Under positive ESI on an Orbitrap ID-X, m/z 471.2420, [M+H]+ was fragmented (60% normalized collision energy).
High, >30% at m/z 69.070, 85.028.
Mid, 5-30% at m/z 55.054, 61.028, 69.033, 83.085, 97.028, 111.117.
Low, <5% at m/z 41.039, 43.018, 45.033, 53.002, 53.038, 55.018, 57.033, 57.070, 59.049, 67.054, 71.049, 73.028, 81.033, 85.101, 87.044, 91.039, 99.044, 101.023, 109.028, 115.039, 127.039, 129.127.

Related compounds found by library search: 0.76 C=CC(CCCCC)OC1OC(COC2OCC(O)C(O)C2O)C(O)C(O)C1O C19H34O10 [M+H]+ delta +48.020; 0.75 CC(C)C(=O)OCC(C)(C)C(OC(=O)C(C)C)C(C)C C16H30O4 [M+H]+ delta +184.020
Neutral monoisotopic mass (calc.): 470.2363
Formula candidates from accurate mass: C20H35ClN8OS (+0.9 ppm), C18H31FN10O2S (+2.3 ppm), C20H38O12 (-3.4 ppm), C21H33F2N6O2P (-5.0 ppm); 85 CHNOPSFCl formulas within 5 ppm
Which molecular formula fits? C20H38O12
Precursor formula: C20H39O12+
Annotate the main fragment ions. 111.117 C8H15+, 97.028 C5H5O2+, 85.028 C4H5O2+, 83.085 C6H11+, 69.070 C5H9+, 69.033 C4H5O+, 61.028 C2H5O2+, 55.054 C4H7+
Informative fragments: 57.070 = butyl cation
How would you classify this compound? Fatty acyl glycosides
Functional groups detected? alcohol; glycoside
Annotated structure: CC(C)CCC(O)CCOC1OC(CO)C(O)C(O)C1OC1OC(CO)C(O)C(O)C1O
